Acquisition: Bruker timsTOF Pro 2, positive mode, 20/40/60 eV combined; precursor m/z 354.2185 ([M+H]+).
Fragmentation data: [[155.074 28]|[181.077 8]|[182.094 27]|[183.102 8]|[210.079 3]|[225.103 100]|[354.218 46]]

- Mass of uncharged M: 353.2103
- Molecular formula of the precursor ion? C21H28N3O2+
- Peak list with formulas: 225.103 C14H13N2O+; 181.077 C12H9N2+; 155.074 C11H9N+
- Fragment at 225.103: C14H13N2O+
- How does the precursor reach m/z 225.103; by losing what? C7H15NO
- Identify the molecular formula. C21H27N3O2
- In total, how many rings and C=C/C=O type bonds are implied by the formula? 10
- Substructure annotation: methoxy; urea; benzene ring; pyridine; piperidine
- Please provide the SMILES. COC1CCN(C(=O)NC(C)c2ccc(-c3ccncc3)cc2)C(C)C1
